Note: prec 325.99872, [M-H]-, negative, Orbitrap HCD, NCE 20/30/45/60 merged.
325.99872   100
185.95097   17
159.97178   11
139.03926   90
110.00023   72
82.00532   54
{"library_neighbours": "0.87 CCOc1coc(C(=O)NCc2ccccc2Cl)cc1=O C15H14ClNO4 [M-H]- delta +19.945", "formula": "C14H11Cl2NO4", "precursor_ion": "C14H10Cl2NO4-", "smiles": "CCOc1coc(C(=O)Nc2ccc(Cl)c(Cl)c2)cc1=O"}
